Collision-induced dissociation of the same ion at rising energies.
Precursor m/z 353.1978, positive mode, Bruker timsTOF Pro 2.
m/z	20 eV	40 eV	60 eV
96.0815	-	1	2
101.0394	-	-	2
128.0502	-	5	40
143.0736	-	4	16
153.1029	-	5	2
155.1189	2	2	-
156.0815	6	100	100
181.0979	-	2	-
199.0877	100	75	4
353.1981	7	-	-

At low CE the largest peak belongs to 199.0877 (C12H11N2O+); by high CE, 156.0815 (C11H10N+) is largest.
ADDUCT	[M+H]+
FORMULA	C20H24N4O2
SMILES	CN1CC2C(CCCN2C(=O)NCCc2ccc3ccccc3n2)C1=O
